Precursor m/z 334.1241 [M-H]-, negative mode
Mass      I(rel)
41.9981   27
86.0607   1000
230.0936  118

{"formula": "C16H21N3O3S", "diagnostic_ions": "41.9981 = cyanate", "name": "N-isobutyryl-N'-[2-(4-morpholinylcarbonyl)phenyl]thiourea", "smiles": "CC(C)C(=O)NC(=S)Nc1ccccc1C(=O)N1CCOCC1", "instrument": "Orbitrap ID-X", "collision_energy": "30% (normalized)"}
